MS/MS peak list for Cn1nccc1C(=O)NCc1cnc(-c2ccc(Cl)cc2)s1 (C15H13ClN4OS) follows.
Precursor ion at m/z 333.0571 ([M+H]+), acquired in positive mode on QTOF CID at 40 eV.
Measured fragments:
strong (>30%): 207.999
medium (5-30%): 109.040 138.011 154.972 195.999 251.005
weak (<5%): 70.996
Ion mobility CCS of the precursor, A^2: 182.6
